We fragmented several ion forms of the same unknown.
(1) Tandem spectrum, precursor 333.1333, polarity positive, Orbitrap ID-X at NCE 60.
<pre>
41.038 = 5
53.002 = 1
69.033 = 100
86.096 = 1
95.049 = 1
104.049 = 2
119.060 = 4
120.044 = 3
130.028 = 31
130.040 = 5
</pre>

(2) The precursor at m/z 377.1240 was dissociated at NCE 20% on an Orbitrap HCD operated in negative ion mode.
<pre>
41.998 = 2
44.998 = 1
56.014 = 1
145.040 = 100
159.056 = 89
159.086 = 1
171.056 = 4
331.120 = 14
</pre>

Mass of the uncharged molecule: 332.1260 from 333.1333 as [M+H]+, 332.1258 from 377.1240 as [M+HCOO]-.
FORMULA: C19H16N4O2
FRAGMENTS: from the [M+HCOO]- precursor, 331.120 C19H15N4O2-, 171.056 C10H7N2O-, 159.056 C9H7N2O-, 145.040 C8H5N2O-
SMILES: CC(Cc1nc(-c2ccccc2)no1)NC(=O)c1cccc(C#N)c1
NAME: 3-cyano-N-[1-(3-phenyl-1,2,4-oxadiazol-5-yl)propan-2-yl]benzamide
